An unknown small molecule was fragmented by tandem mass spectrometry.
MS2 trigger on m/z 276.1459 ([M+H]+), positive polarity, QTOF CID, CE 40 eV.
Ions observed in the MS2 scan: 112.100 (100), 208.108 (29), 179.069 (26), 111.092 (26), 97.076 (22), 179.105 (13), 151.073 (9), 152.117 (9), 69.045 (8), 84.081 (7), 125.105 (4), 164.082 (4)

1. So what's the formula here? C13H17N5O2
2. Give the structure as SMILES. CCN1CCN(C(=O)c2ccon2)CC1c1ncc[nH]1
